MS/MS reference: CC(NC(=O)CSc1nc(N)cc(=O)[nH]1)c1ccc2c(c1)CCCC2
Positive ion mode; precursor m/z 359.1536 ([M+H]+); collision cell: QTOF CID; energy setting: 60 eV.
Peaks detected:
m/z 91.0544; relInt 16; annotation C7H7+ / m/z 97.0395; relInt 6; annotation C4H5N2O+ / m/z 115.0545; relInt 16; annotation C9H7+ / m/z 117.0702; relInt 100; annotation C9H9+ / m/z 126.9962; relInt 18; annotation C4H3N2OS+ / m/z 129.0710; relInt 6; annotation C10H9+ / m/z 130.0773; relInt 7; annotation C10H10+ / m/z 131.0856; relInt 28; annotation C10H11+ / m/z 138.9965; relInt 3; annotation C5H3N2OS+ / m/z 144.0940; relInt 2; annotation C11H12+ / m/z 156.0229; relInt 7; annotation C5H6N3OS+ / m/z 159.1173; relInt 24; annotation C12H15+
